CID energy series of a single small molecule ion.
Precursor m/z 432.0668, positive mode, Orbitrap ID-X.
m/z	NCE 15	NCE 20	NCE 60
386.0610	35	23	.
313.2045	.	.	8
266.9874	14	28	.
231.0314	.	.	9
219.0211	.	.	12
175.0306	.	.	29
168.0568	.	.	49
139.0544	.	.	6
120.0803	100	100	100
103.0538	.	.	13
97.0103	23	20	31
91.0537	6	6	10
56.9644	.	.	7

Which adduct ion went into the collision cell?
[M+H]+
Fragmentation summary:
386.0610 C20H17ClNO3S+, 266.9874 C12H8ClO3S+, 175.0306 C11H8Cl+, 120.0803 C8H10N+, 103.0538 C8H7+, 97.0103 C5H5S+, 91.0537 C7H7+
Formula:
C21H18ClNO5S
Inferred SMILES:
O=C(O)C(Cc1ccccc1)NS(=O)(=O)c1ccc(Oc2ccccc2Cl)cc1
